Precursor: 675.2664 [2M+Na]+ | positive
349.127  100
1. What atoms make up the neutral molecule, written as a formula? C17H18N4O3
2. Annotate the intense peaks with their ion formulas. 349.127 C17H18N4NaO3+
3. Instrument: Bruker timsTOF Pro 2
4. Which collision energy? stepped 20/40/60 eV
5. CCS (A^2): 247.7
